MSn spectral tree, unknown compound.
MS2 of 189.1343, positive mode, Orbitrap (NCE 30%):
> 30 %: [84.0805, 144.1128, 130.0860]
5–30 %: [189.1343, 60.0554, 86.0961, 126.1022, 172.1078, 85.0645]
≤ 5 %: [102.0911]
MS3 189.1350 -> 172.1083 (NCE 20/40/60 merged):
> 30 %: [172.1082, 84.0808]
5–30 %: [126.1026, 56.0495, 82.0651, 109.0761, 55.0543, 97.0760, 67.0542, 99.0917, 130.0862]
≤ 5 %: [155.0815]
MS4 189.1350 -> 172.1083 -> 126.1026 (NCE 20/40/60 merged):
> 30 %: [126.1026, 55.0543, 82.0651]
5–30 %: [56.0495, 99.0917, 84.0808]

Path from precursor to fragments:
C7H17N4O2+ -(H3N)-> C7H14N3O2+ -(CH2O2)-> C6H12N3+
Question: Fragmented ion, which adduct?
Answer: [M+H]+
Question: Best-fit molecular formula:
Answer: C7H16N4O2
Question: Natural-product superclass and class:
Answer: Amino acids and Peptides; Small peptides
Question: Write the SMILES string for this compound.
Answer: C(CCCC(N)C(=O)O)N=C(N)N
Question: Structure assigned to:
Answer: L-Homoarginine
Question: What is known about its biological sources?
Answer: Lathyrus tingitanus, Lathyrus sativus, Lathyrus cicera
